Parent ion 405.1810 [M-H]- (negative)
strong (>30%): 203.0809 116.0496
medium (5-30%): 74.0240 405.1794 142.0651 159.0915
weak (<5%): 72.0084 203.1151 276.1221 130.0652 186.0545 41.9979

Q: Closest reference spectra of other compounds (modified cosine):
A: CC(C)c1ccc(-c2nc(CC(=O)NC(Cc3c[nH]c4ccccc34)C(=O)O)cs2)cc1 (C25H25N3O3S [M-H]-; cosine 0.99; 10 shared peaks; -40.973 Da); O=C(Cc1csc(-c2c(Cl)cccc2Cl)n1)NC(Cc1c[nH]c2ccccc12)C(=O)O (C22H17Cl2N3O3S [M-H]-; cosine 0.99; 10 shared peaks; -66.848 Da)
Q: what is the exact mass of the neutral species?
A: 406.1893
Q: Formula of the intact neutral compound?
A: C24H26N2O4
Q: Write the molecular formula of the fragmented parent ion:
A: C24H25N2O4-
Q: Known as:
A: N-((2,2-dimethyl-3,4-dihydro-2H-1-benzopyran-6-yl)acetyl)-L-tryptophan
Q: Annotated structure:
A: CC1(C)CCc2cc(CC(=O)NC(Cc3c[nH]c4ccccc34)C(=O)O)ccc2O1
Q: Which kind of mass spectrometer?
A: Orbitrap ID-X
Q: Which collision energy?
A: stepped or merged NCE 20/30/60
